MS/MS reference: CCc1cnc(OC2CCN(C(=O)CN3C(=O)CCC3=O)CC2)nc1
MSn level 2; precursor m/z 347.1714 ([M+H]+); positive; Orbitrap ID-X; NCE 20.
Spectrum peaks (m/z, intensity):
<5%: m/z 67.0540 / 157.0605 / 169.0607 / 221.0921
5-30%: m/z 84.0805 / 140.0341 / 347.1712
>30%: m/z 125.0707 / 223.1079
